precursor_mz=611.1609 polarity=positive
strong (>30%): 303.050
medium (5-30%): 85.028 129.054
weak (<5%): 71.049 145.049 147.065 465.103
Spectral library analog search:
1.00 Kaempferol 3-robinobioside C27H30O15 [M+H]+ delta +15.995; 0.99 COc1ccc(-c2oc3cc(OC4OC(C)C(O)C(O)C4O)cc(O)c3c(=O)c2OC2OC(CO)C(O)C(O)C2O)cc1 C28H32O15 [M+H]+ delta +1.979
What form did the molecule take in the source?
[M+H]+
Formulas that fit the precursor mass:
C27H30O16 (+0.4 ppm), C22H24F6N8O4S (-1.5 ppm), C22H30F4O15 (+2.5 ppm), C22H31ClF4N2O11 (-2.7 ppm), C15H30ClF6N10O3PS (-2.8 ppm); 506 CHNOPSFCl formulas within 5 ppm
So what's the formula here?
C27H30O16
Fragment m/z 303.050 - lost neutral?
C12H20O9
Chemical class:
Flavonoids / Flavonoid glycosides
Deduced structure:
CC1OC(OCC2OC(Oc3c(-c4ccc(O)c(O)c4)oc4cc(O)cc(O)c4c3=O)C(O)C(O)C2O)C(O)C(O)C1O
MS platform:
Orbitrap ID-X
Which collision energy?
NCE 20
